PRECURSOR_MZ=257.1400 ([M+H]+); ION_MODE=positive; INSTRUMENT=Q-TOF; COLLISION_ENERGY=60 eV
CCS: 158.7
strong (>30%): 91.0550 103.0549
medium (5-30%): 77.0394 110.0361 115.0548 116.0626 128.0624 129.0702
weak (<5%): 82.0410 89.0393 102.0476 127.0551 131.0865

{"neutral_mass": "256.1324", "precursor_ion": "C14H17N4O+", "fragments": "103.0549 C8H7+; 91.0550 C7H7+; 77.0394 C6H5+", "diagnostic_ions": "77.0394 = phenyl", "formula": "C14H16N4O", "rdbe": "9", "groups": "urea, benzene ring, pyrazole", "smiles": "c1ccccc1C1(NC(=O)Nc2cn[nH]c2)CCC1", "name": "3-(1-phenylcyclobutyl)-1-(1H-pyrazol-4-yl)urea"}
